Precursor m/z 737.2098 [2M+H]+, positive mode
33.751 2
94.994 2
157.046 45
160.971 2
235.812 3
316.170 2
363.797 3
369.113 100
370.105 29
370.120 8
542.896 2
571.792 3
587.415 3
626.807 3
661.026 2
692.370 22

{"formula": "C17H18F2N2O3S", "groups": "aniline nitrogen, sulfonamide, benzene ring", "smiles": "NS(=O)(=O)c1ccc2c(c1)N(Cc1ccc(OC(F)F)cc1)CCC2", "instrument": "Bruker timsTOF Pro 2", "collision_energy": "20 eV", "ccs": "239.7"}
